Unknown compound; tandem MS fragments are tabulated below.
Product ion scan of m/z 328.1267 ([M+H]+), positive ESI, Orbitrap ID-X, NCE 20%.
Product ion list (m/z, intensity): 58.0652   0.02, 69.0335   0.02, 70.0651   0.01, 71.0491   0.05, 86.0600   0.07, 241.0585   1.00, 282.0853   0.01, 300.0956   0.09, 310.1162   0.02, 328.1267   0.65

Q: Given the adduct [M+H]+, what is the neutral mass? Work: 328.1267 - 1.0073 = 327.1194 Da.
Formula: C15H16F3N3O2, -0.1 ppm, RDBE 8 (one of 29 candidates at 5 ppm).
Identify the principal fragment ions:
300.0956 C13H13F3N3O2+, loss of ethylene (C2H4)
241.0585 C11H8F3N2O+, loss of C4H9NO
86.0600 C4H8NO+, loss of C11H9F3N2O
71.0491 C4H7O+, loss of C11H10F3N3O
Likely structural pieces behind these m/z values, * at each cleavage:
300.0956 *OCC(*)NCc1cccc(-c2nc(CC(F)(F)F)no2)c1
241.0585 *Cc1cccc(-c2nc(CC(F)(F)F)no2)c1
86.0600 *NC1CCOC1
71.0491 *C1CCOC1
The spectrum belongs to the C15H16F3N3O2 compound FC(F)(F)Cc1noc(-c2cccc(CNC3CCOC3)c2)n1.
